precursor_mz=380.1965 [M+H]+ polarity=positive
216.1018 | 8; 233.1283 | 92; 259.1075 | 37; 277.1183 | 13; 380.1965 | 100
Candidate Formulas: C14H26F5N3O3 (-0.6 ppm), C22H25N3O3 (-1.0 ppm), C15H31ClN5O2P (-3.1 ppm); 29 CHNOPSFCl formulas within 5 ppm
Formula: C22H25N3O3
Fragments: 259.1075 C14H15N2O3+; 233.1283 C13H17N2O2+; 216.1018 C13H14NO2+
Groups: lactam; methoxy; urea; benzene ring; pyrrolidine
Smiles: COc1ccc2c(c1)C1(CCN(C(=O)NCCc3ccccc3)C1)C(=O)N2C
Name: 5-METHOXY-1-METHYL-2-OXO-N-(2-PHENYLETHYL)-1,2-DIHYDROSPIRO[INDOLE-3,3'-PYRROLIDINE]-1'-CARBOXAMIDE
Instrument: Orbitrap ID-X
Collision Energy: NCE 15%
